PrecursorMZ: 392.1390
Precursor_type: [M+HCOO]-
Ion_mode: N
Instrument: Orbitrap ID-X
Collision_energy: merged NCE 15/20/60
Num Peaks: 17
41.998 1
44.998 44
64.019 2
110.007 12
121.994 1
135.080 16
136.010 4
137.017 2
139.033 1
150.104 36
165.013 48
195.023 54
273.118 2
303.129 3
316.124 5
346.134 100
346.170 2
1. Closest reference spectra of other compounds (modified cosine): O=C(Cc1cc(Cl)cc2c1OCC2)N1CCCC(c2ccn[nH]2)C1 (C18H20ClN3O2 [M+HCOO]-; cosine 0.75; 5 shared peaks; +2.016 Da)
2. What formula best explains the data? C16H21N5O2S
3. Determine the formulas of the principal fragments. 346.134 C16H20N5O2S-; 195.023 C8H7N2O2S-; 165.013 C7H5N2OS-; 150.104 C8H12N3-; 135.080 C7H9N3-
4. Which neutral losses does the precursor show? CH2O2 (formic acid from the adduct) to 346.134
5. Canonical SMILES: C(=O)(NCc1nc2c(s1)COCC2)Nc1ccc(C)nc1N(C)C
